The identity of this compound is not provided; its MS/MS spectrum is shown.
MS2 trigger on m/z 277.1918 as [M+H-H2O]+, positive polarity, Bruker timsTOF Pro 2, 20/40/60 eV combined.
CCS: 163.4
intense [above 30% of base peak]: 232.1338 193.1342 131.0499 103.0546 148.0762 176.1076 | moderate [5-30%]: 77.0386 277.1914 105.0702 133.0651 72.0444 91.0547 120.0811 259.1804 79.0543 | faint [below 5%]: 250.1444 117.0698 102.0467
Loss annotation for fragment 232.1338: C2H7N
Suggest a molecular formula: C16H26N2O3
Total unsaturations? 5
Functional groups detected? amide; lactam; methoxy
Proposed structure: CC1=C(C)CCN(C(=O)CN2CCCCC(OC)C2=O)C1
Putative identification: 1-[2-(4,5-dimethyl-1,2,3,6-tetrahydropyridin-1-yl)-2-oxoethyl]-3-methoxyazepan-2-one
